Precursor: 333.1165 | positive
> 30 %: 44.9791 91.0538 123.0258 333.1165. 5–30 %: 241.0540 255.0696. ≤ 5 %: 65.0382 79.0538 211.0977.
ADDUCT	[M+H]+
FORMULA	C19H16N4S
SMILES	Cn1nc(-c2ccccc2)c2c(=S)n(Cc3ccccc3)ncc21
INSTRUMENT	Orbitrap ID-X
COLLISION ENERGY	merged NCE 20/30/60
